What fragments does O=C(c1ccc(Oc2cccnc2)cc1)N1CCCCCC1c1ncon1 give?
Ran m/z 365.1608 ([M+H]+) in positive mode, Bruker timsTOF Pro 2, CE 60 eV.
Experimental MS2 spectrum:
- 198.056 | 1.00 [C12H8NO2+]
- 171.068 | 0.15
- 170.061 | 0.25 [C11H8NO+]
- 169.053 | 0.06
- 142.066 | 0.58 [C10H8N+]
- 141.058 | 0.58 [C10H7N+]
- 140.050 | 0.02 [C10H6N+]
- 121.029 | 0.08 [C7H5O2+]
- 115.055 | 0.58
- 78.035 | 0.05 [C5H4N+]
Ion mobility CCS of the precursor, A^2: 189.6
